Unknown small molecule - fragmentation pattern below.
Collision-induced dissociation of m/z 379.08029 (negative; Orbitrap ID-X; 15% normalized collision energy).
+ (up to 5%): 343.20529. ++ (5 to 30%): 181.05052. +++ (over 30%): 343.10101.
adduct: [M+Cl]-
formula: C15H20O9
smiles: O=C(O)CCc1cccc(O)c1OC1OC(CO)C(O)C(O)C1O
